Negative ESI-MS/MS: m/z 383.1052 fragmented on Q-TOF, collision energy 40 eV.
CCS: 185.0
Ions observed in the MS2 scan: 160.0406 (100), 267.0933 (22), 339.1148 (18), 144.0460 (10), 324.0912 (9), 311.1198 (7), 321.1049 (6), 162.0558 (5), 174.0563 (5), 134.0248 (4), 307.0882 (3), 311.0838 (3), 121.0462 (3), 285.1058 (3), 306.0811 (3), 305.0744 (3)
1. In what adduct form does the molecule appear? [M-H]-
2. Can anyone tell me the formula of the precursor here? C20H16FN2O5-
3. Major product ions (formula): 339.1148 C19H16FN2O3-, 311.1198 C18H16FN2O2-, 267.0933 C16H12FN2O-, 160.0406 C9H6NO2-, 144.0460 C9H6NO-
4. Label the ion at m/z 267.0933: C16H12FN2O-
5. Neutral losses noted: CO2 (carbon dioxide) to 339.1148
6. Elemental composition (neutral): C20H17FN2O5
7. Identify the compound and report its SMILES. c1cc(C(=O)O)c2c(c1F)CCN(C(=O)c1cccc3c1OC(C)C(=O)N3)C2
